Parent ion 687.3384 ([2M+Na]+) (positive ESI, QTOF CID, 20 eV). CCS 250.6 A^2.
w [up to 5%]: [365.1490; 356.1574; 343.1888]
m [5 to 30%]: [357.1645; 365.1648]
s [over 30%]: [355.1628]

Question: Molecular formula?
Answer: C18H24N2O4
Question: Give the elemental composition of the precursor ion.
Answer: C36H48N4NaO8+
Question: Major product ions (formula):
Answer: 355.1628 C18H24N2NaO4+
